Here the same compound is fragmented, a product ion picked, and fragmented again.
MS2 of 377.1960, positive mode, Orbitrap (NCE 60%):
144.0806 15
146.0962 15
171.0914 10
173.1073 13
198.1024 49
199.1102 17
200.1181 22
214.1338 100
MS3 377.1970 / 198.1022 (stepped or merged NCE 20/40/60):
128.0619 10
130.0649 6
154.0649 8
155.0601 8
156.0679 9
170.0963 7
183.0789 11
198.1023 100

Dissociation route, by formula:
C22H25N4O2+, minus C10H13NO2 gives C12H12N3+
{"adduct": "[M+H]+", "formula": "C22H24N4O2", "smiles": "CC(=O)c1cccc(NC(=O)Cn2cc(-c3ccc(C)cc3)c(N(C)C)n2)c1"}
